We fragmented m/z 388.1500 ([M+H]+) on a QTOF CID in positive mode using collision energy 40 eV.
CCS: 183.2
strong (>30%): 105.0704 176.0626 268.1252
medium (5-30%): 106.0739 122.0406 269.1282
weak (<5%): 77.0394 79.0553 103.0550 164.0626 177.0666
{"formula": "C20H22FN3O2S", "groups": "sulfone; benzene ring; aryl fluoride", "smiles": "Cc1ccccc1CS(=O)(=O)c1nnc(-c2ccccc2F)n1CC(C)C"}
